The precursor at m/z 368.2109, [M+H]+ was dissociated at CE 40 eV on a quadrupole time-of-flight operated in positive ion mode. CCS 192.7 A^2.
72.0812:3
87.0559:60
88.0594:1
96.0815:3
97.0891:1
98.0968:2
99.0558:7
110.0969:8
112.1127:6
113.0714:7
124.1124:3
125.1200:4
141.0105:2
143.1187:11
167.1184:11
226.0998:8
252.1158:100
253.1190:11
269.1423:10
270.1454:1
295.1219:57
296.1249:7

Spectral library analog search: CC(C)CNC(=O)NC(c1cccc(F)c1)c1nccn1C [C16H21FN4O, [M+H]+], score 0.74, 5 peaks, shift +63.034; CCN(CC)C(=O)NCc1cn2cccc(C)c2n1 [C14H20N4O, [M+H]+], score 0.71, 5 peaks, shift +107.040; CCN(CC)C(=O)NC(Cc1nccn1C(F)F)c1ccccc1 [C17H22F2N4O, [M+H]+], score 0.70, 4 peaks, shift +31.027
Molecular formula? C19H30ClN3O2
What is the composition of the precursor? C19H31ClN3O2+
Substructures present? tertiary amine, urea, benzene ring, piperidine, aryl chloride
Proposed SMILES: CC(C)(C)NC(=O)NCCN1CCCC(COc2ccccc2Cl)C1
